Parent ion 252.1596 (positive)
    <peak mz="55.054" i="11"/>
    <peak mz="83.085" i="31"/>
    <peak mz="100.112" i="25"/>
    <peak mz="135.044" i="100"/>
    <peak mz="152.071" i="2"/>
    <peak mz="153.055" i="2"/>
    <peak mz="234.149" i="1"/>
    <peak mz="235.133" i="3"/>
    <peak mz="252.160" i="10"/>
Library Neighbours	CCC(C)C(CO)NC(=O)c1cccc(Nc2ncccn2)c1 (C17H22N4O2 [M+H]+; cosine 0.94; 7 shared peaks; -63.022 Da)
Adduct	[M+H]+
Neutral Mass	251.1521
Formula	C14H21NO3
Precursor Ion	C14H22NO3+
Fragments	135.044 C8H7O2+, 100.112 C6H14N+, 83.085 C6H11+
Diagnostic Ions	135.044 = methylenedioxybenzyl or methoxybenzoyl
Groups	amide; alcohol; methoxy; benzene ring
Name	N-(1-hydroxy-4-methylpentan-2-yl)-3-methoxybenzamide
Smiles	COc1cccc(C(=O)NC(CO)CC(C)C)c1
Instrument	Orbitrap ID-X
Collision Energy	NCE 20
